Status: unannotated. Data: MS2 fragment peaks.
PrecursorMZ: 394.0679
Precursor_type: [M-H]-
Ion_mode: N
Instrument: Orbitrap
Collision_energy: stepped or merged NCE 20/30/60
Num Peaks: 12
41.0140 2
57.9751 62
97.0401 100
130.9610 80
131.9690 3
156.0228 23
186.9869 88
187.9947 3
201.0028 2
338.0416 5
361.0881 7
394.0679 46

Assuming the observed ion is [M-H]-, M is 394.0679 + 1.0073 = 395.0752 Da.
Of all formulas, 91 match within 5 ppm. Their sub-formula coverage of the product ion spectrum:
C17H15F2N3O4S +0.1 ppm, 100%
C15H17F4N3OS2 +0.7 ppm, 100%
C20H17N3O2S2 -2.6 ppm, 100%
Fragment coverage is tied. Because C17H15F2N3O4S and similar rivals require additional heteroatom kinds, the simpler C20H17N3O2S2 is chosen (-2.6 ppm; RDBE 14).
Consistent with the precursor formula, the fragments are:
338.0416 C17H12N3OS2-, loss of C3H4O
187.9947 C5H6N3OS2-, loss of C15H10O
156.0228 C5H6N3OS-, loss of C15H10OS
130.9610 C2HN3S2-, loss of C18H15O2
Fragment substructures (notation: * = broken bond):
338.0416 *Nc1nnc(SCC(=O)c2ccc3c(c2)Cc2ccccc2-3)s1
187.9947 *Sc1nnc(NC(=O)CC)s1
156.0228 *c1nnc(NC(=O)CC)s1
130.9610 *Nc1nnc(S*)s1
Candidate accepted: CCC(=O)Nc1nnc(SCC(=O)c2ccc3c(c2)Cc2ccccc2-3)s1, C20H17N3O2S2.
Exact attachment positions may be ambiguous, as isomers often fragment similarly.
